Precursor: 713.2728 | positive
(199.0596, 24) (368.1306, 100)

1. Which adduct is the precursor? [2M+Na]+
2. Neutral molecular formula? C14H18F3N5O2
3. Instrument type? Bruker timsTOF Pro 2
4. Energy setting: 60 eV
5. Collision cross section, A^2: 261.6
